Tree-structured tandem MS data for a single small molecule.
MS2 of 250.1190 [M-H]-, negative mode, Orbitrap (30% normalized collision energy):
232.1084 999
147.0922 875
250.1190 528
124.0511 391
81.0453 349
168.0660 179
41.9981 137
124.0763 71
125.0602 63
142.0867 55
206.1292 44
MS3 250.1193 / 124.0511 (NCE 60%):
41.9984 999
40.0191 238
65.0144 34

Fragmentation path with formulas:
C12H16N3O3-, minus C7H10O2 gives C5H6N3O-
Question: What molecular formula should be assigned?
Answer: C12H17N3O3
Question: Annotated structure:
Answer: Cc1cc(C(=O)NC2CCC(C(=O)O)CC2)n[nH]1
